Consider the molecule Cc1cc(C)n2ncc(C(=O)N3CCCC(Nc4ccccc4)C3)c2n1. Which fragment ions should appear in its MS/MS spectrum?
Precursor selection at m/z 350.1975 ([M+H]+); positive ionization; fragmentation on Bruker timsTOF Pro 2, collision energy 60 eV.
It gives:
78.0344(4)
92.0498(3)
105.0453(2)
119.0613(8)
146.0720(19)
174.0672(100)
